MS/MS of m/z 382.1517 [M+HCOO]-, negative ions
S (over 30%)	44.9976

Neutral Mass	337.1539
Formula	C18H19N5O2
Groups	amide; benzene ring
Name	1-(3-(4-(phenoxymethyl)-1H-1,2,3-triazol-1-yl)azetidin-1-yl)-2-(1H-pyrrol-1-yl)ethanone
Smiles	O=C(Cn1cccc1)N1CC(n2cc(COc3ccccc3)nn2)C1
Instrument	Orbitrap ID-X
Collision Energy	NCE 15/20/60 merged
